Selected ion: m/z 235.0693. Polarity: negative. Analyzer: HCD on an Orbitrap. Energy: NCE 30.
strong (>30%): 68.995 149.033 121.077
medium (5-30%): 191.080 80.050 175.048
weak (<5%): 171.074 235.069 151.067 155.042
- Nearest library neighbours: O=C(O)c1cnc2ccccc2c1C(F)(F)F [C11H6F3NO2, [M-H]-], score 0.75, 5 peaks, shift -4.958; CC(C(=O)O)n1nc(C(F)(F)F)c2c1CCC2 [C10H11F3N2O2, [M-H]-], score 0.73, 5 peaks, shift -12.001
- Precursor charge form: [M-H]-
- What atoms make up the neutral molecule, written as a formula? C9H11F3N2O2
- Molecular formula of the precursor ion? C9H10F3N2O2-
- Annotate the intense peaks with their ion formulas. 149.033 C5H4F3N2-; 121.077 C7H9N2-; 68.995 CF3-
- Report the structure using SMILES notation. Cc1cn(C(C)(C)C(=O)O)nc1C(F)(F)F
